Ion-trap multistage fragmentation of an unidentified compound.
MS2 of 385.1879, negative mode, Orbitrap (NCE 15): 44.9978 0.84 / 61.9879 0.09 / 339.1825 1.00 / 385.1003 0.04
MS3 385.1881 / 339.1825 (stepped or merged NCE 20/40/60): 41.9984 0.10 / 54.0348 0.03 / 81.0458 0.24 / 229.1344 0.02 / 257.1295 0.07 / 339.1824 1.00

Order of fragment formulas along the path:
C20H25N4O4-, minus CH2O2 gives C19H23N4O2-
{"adduct": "[M+HCOO]-", "formula": "C19H24N4O2", "smiles": "CC(C)CC(=O)N1CCc2cc(CNC(=O)c3ccnn3C)ccc21", "name": "1-METHYL-N-{[1-(3-METHYLBUTANOYL)-2,3-DIHYDRO-1H-INDOL-5-YL]METHYL}-1H-PYRAZOLE-5-CARBOXAMIDE"}
